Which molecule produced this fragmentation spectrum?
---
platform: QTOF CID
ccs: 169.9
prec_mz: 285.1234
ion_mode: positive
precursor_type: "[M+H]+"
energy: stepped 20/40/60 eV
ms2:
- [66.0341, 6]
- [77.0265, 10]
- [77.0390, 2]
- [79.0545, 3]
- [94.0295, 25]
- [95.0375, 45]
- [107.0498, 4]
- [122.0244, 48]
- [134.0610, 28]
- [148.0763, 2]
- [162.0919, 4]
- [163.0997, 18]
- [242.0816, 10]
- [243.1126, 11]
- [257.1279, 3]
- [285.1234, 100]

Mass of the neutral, [M+H]+ basis: 285.1234 - 1.0073 = 284.1161 Da
32 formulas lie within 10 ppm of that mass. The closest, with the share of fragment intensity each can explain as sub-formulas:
C16H16N2O3 +0.1 ppm, 100%
C11H17ClN6O +3.1 ppm, 100%
C10H17N6O2P +3.7 ppm, 100%
C13H17FN2O4 -3.9 ppm, 100%
C9H13FN8O2 +5.5 ppm, 100%
Tie-break: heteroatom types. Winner C16H16N2O3 (+0.1 ppm, RDBE 10); runner-up C11H17ClN6O needs more element kinds.
Major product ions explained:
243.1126 C14H15N2O2+, loss of C2H2O
163.0997 C10H13NO+, loss of C6H4NO2
134.0610 C8H8NO+, loss of C8H9NO2
122.0244 C6H4NO2+, loss of C10H13NO
95.0375 C5H5NO+, loss of C11H12NO2
94.0295 C5H4NO+, loss of C11H13NO2
77.0265 C5H3N+, loss of C11H14NO3
Best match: Cc1ccc2c(c1)OC(C)CN2C(=O)c1cc[nH]c(=O)c1 [C16H16N2O3]
